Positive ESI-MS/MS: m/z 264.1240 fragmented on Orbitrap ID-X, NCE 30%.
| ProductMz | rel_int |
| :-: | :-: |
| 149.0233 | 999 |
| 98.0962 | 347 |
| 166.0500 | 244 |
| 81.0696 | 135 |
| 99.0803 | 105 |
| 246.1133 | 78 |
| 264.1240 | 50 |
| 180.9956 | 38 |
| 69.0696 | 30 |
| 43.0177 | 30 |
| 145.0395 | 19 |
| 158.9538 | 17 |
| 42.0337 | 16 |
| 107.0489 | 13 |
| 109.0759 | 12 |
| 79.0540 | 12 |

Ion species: [M+H]+
What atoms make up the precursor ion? C14H18NO4+
Formula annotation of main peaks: 166.0500 C8H8NO3+; 149.0233 C8H5O3+; 99.0803 C6H11O+; 98.0962 C6H12N+; 81.0696 C6H9+
Assignment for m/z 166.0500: C8H8NO3+
So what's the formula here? C14H17NO4
Functional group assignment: carboxylic acid; amide; benzene ring
Which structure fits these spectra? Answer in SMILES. CC1(C)OCCC1NC(=O)c1ccc(C(=O)O)cc1
